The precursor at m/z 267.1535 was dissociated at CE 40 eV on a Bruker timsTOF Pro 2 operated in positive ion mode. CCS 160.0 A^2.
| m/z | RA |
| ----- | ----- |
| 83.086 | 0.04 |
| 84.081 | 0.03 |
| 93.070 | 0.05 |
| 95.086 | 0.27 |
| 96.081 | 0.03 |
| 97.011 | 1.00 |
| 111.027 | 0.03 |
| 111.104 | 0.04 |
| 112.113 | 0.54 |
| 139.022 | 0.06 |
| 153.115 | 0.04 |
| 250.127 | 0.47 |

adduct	[M+H]+
formula	C14H22N2OS
diagnostic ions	84.081 = tetrahydropyridinium (piperidine type)
name	1-[2-(aminomethyl)-3-methylpiperidin-1-yl]-3-(thiophen-2-yl)propan-1-one
smiles	CC1CCCN(C(=O)CCc2cccs2)C1CN
